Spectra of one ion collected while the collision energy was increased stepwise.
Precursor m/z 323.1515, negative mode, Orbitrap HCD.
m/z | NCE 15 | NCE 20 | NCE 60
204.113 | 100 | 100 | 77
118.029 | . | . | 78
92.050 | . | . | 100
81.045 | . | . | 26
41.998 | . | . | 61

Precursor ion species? [M-H]-. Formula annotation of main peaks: 81.045 C4H5N2-, 41.998 CNO-. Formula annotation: C18H20N4O2. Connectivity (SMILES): N1(C(=O)Nc2ccccc2)CCN(C(=O)Nc2ccccc2)CC1. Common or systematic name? 1,4-Piperazinedicarboxanilide.
